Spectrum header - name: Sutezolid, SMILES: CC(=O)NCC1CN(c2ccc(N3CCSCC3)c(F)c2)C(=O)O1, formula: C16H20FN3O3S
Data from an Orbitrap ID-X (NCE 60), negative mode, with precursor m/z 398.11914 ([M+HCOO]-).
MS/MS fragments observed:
44.99778 / 100% = CHO2-; 137.05165 / 6% = C7H6FN2-; 163.06726 / 3% = C9H8FN2-; 211.07037 / 4% = C10H12FN2S-
